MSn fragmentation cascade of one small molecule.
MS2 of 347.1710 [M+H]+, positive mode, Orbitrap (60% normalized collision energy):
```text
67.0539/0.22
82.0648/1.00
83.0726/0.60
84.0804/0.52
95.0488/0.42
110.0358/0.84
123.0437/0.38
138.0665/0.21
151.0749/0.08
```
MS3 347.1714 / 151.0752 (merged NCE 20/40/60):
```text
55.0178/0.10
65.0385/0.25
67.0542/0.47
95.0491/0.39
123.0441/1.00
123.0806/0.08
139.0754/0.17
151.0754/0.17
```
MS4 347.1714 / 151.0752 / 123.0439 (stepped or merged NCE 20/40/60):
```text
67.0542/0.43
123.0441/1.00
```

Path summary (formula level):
C17H23N4O4+, minus C8H12N4O2 gives C9H11O2+, minus C2H4 gives C7H7O2+
{"formula": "C17H22N4O4", "smiles": "CCOc1ccc(OCC(=O)N2CCC(n3cn[nH]c3=O)CC2)cc1"}
